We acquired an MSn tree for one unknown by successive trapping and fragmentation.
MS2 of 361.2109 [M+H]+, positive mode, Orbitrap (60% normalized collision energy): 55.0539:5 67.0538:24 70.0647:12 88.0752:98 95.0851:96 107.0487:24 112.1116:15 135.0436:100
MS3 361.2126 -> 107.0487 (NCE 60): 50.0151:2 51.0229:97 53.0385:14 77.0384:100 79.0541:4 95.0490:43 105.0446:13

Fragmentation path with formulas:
C20H29N2O4+ -(C13H22N2O3)-> C7H7O+
Formula: C20H28N2O4
Smiles: O=C(NCC1(N2CCOCC2)CCCCC1)C1COc2ccccc2O1
